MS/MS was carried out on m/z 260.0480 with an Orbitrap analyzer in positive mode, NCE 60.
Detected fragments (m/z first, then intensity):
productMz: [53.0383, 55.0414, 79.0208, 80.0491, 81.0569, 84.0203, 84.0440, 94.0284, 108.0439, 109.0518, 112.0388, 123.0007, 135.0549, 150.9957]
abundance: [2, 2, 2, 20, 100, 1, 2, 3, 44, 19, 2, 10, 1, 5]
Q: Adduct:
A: [M+H]+
Q: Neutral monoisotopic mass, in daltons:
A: 259.0415
Q: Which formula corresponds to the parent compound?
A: C12H9N3O2S
Q: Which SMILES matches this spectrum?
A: c1ccc(-c2nc(-c3ccsc3)no2)n(C)c1=O
